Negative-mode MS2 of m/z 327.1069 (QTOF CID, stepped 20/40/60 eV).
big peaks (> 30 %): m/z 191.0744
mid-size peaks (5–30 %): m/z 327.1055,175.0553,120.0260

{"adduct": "[M-H]-", "candidate_formulas": "C17H14F2N4O (+1.9 ppm), C12H14F6N4 (+5.8 ppm), C13H20ClF3N2O2 (-7.2 ppm), C16H16N4O4 (-9.1 ppm); 63 CHNOPSFCl formulas within 10 ppm", "formula": "C17H14F2N4O", "fragments": "191.0744 C9H8FN4-", "smiles": "c1cc(-c2n[nH]c(CNC(=O)Cc3ccc(F)cc3)n2)ccc1F"}
